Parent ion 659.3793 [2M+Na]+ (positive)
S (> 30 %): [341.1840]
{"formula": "C18H26N2O3", "fragments": "341.1840 C18H26N2NaO3+", "instrument": "Bruker timsTOF Pro 2", "collision_energy": "60 eV", "ccs": "256.9"}
